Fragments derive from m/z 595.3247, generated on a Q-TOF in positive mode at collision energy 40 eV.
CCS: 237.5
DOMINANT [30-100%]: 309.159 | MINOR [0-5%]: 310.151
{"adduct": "[2M+Na]+", "formula": "C17H22N2O2"}
